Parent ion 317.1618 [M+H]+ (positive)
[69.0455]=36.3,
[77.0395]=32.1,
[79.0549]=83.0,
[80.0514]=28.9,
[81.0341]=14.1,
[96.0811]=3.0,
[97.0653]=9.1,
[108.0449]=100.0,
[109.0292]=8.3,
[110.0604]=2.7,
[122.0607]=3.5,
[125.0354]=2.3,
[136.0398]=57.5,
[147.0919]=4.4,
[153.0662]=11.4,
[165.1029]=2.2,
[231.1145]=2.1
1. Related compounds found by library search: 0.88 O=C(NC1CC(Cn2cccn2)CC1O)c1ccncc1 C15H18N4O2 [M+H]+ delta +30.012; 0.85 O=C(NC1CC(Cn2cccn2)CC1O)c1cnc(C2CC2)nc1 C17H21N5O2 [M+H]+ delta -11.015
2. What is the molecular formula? C16H20N4O3
3. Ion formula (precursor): C16H21N4O3+
4. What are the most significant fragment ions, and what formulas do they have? 153.0662 C7H9N2O2+, 136.0398 C7H6NO2+, 108.0449 C6H6NO+, 81.0341 C5H5O+, 80.0514 C5H6N+, 79.0549 C6H7+, 77.0395 C6H5+, 69.0455 C3H5N2+
5. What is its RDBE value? 9
6. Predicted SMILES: O=C(NC1CC(Cn2cccn2)CC1O)c1ocnc1C1CC1
7. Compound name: rac-4-cyclopropyl-N-[(1R,2R)-2-hydroxy-4-[(1H-pyrazol-1-yl)methyl]cyclopentyl]-1,3-oxazole-5-carboxamide
8. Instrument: Bruker timsTOF Pro 2
9. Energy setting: 40 eV
10. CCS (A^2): 176.3
